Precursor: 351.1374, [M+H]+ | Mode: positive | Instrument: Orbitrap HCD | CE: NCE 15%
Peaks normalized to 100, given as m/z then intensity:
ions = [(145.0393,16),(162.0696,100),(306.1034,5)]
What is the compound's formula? C18H15FN6O. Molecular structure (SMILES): C(CNC(=O)c1ccccc1-n1cnnn1)c1c[nH]c2ccc(F)cc12.
